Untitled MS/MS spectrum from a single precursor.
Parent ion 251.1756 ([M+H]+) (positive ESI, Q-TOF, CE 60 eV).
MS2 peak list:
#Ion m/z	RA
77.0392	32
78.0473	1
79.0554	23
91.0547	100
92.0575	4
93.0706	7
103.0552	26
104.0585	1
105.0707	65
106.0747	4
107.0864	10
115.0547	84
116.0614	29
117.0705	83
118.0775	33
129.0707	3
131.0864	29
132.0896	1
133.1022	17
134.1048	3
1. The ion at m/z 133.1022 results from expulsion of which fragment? C4H10N2O2
2. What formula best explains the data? C14H22N2O2
3. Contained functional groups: alcohol, urea, benzene ring
4. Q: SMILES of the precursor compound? Cc1ccc(CCNC(=O)NCC(C)O)c(C)c1
